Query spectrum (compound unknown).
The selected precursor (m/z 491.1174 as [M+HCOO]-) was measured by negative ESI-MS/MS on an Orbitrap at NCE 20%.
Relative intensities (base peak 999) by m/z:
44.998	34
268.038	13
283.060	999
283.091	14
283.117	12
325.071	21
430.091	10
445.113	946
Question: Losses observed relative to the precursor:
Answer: CH2O2 (formic acid from the adduct) to 445.113
Question: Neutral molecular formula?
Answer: C22H22O10
Question: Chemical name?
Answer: Oroxylin 7-O-glucoside
Question: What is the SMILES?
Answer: COc1c(OC2OC(CO)C(O)C(O)C2O)cc2oc(-c3ccccc3)cc(=O)c2c1O
